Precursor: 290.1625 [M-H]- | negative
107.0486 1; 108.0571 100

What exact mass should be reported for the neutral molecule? 291.1695. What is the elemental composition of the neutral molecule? C14H21N5O2. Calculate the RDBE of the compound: 7. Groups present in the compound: amide; lactam. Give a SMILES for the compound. n1ncn(CCNC(=O)C2CC(C)CC(=O)N2)c1C1CC1. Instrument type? Bruker timsTOF Pro 2. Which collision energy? 40 eV. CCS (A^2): 175.7.
